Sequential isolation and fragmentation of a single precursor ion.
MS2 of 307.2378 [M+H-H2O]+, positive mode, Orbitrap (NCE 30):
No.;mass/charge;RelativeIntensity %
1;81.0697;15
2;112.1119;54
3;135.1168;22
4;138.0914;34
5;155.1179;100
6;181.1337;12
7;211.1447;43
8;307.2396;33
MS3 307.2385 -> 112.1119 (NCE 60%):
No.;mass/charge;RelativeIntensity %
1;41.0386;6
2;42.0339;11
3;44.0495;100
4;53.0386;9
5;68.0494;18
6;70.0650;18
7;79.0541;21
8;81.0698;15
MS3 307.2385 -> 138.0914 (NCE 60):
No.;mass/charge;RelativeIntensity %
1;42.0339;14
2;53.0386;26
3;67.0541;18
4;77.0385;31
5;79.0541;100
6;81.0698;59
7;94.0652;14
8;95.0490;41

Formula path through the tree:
C18H31N2O2+ -(C11H17NO2)-> C7H14N+
C18H31N2O2+ -(C10H19NO)-> C8H12NO+
Best-fit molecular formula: C18H32N2O3. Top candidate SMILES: CN(CC1(O)CCCC1)C(=O)NC1CCOC2(CCCCC2)C1.
